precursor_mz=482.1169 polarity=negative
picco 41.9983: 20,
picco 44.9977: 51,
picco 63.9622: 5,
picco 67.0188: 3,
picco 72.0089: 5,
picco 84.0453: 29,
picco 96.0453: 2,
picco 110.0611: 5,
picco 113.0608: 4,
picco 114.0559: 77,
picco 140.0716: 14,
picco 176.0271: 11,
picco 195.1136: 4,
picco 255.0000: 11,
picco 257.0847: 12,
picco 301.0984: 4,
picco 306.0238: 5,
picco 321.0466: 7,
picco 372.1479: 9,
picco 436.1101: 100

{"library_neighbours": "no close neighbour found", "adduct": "[M+HCOO]-", "formula": "C20H24ClN3O4S", "precursor_ion": "C21H25ClN3O6S-", "neutral_losses": "CH2O2 (formic acid from the adduct) to 436.1101", "smiles": "N(C(=O)C1CCCO1)C1CCN(C2=NS(=O)(=O)C(c3cccc(Cl)c3)=C2C)CC1", "name": "N-{1-[5-(3-CHLOROPHENYL)-4-METHYL-1,1-DIOXIDO-3-ISOTHIAZOLYL]-4-PIPERIDINYL}TETRAHYDRO-2-FURANCARBOXAMIDE", "instrument": "Orbitrap ID-X, MSn scans merged into one pseudo-MS2", "collision_energy": "stepped or merged NCE 15/20/40/60"}
